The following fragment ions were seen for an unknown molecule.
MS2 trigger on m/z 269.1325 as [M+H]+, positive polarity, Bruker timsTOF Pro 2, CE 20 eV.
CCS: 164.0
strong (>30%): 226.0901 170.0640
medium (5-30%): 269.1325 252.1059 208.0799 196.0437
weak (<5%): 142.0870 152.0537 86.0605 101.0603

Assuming [M+H]+, subtracting the adduct gives 269.1325 - 1.0073 = 268.1252 Da for the neutral.
Within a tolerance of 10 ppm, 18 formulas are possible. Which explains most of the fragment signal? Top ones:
C11H14F2N6 +1.6 ppm, 60%
C10H21FN2O3S -1.7 ppm, 24%
C13H20N2O2S +2.5 ppm, 100%
C8H21ClN6S +5.7 ppm, 94%
C10H18F2N2O4 +6.6 ppm, 92%
In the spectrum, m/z 142.0870 is attributed to C7H12NO2+ from C13H20N2O2S, which C8H21ClN6S cannot reproduce.
Given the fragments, C13H20N2O2S is the most plausible formula (+2.5 ppm; RDBE 5).
Going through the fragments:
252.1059 C13H18NO2S+, loss of ammonia (H3N)
226.0901 C11H16NO2S+, loss of C2H5N
208.0799 C11H14NOS+, loss of C2H7NO
196.0437 C9H10NO2S+, loss of C4H11N
170.0640 C8H12NOS+, loss of C5H9NO
Fragment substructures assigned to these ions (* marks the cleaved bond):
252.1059 *C(C)C(C)C(=O)N1CCOC(c2cccs2)C1
226.0901 *C(C)C(=O)N1CCOC(c2cccs2)C1
196.0437 *C(=O)N1CCOC(c2cccs2)C1
170.0640 *N1CCOC(c2cccs2)C1
Correct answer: s1cccc1C1CN(C(=O)C(C)C(C)N)CCO1 with formula C13H20N2O2S
Stereochemistry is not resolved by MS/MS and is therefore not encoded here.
